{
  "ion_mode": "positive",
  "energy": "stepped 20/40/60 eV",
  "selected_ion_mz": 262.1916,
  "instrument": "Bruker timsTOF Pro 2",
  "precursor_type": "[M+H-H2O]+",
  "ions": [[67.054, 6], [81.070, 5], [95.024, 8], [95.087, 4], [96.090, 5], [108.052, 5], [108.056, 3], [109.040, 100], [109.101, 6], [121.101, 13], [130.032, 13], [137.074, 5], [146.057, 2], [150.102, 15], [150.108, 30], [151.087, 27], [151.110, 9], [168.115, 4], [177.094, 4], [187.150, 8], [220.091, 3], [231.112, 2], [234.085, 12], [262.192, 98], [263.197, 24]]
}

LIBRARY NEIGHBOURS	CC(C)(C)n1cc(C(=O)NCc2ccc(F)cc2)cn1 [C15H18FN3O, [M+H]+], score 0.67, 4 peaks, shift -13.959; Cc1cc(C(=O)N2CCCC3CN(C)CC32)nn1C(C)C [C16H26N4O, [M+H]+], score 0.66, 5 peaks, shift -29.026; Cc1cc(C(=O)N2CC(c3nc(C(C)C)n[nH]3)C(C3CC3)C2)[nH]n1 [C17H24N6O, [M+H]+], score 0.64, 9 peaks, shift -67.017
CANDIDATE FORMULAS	C15H25N3O2 (+0.8 ppm), C8H25N9S (-1.7 ppm), C10H26ClN7 (+3.8 ppm), C13H30NO3P (-5.2 ppm), C14H30ClNO2 (-5.8 ppm); 8 CHNOPSFCl formulas within 10 ppm
FORMULA	C15H25N3O2
FRAGMENTS	151.087 C8H11N2O+; 150.102 C8H12N3+; 109.040 C5H5N2O+; 81.070 C6H9+; 67.054 C5H7+
SMILES	Cc1cc(C(=O)NCC2(CCO)CCC2)nn1C(C)C
